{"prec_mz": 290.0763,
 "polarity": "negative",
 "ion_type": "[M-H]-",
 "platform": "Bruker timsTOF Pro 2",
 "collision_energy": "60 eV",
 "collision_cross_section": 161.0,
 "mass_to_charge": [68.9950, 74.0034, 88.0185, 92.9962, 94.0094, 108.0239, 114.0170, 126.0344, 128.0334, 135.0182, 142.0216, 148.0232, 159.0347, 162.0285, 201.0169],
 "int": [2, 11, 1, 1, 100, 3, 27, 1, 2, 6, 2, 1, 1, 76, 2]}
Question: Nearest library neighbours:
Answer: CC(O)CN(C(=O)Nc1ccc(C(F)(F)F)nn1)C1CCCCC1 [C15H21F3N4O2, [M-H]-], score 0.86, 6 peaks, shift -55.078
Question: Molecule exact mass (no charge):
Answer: 291.0831
Question: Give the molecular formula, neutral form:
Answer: C11H12F3N3O3
Question: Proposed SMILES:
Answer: C(F)(F)(F)c1ccc(N2CCCC(O)(C(=O)O)C2)nn1
Question: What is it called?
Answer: 3-hydroxy-1-[6-(trifluoromethyl)pyridazin-3-yl]piperidine-3-carboxylic acid
